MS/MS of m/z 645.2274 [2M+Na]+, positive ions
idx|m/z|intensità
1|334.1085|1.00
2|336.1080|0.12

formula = C15H21NO4S
precursor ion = C30H42N2NaO8S2+
instrument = Bruker timsTOF Pro 2
collision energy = 20 eV
ccs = 251.2
